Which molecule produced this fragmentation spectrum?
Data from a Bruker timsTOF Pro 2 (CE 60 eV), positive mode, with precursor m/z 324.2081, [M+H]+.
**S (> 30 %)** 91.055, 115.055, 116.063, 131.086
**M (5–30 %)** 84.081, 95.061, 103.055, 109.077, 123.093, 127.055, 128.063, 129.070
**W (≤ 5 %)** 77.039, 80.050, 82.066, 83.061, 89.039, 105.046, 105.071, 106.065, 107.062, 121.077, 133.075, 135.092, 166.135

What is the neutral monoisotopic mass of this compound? 323.1998. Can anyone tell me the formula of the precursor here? C20H26N3O+. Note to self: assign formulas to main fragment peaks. 131.086 C10H11+; 116.063 C9H8+; 91.055 C7H7+. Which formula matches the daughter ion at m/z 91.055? C7H7+. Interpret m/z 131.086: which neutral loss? C10H15N3O. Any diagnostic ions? 91.055 = benzyl/tropylium, 84.081 = tetrahydropyridinium (piperidine type). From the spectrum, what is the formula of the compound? C20H25N3O. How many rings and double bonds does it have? 10. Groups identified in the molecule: amide; benzene ring; piperidine; pyrazole. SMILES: Cn1nccc1C1CCN(C(=O)Cc2cccc(C3CC3)c2)CC1.
